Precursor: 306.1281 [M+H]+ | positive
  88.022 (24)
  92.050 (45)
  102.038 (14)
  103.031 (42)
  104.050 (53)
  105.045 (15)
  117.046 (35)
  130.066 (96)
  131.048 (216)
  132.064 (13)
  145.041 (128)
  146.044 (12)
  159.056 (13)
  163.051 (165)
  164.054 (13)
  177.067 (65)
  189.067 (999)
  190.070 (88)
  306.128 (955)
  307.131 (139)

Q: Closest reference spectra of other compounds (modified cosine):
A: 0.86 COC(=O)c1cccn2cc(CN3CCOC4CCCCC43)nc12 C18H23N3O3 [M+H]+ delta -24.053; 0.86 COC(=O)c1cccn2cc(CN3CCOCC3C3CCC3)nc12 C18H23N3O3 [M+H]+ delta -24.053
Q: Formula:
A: C15H19N3O2S
Q: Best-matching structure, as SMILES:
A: COC(=O)c1cccn2cc(CN3CCSC(C)C3)nc12
Q: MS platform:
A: Bruker timsTOF Pro 2
Q: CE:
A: stepped 20/40/60 eV
Q: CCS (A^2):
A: 171.8
